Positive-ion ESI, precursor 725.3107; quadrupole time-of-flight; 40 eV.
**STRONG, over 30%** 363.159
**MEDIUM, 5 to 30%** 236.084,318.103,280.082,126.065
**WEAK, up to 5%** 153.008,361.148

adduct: [2M+H]+
neutral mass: 362.1510
formula: C18H23ClN4O2
fragments: 363.159 C18H24ClN4O2+, 236.084 C13H15ClNO+, 126.065 C5H8N3O+
smiles: C(c1nnc(C2CCCCN2C(=O)c2ccc(C)c(Cl)c2)o1)N(C)C
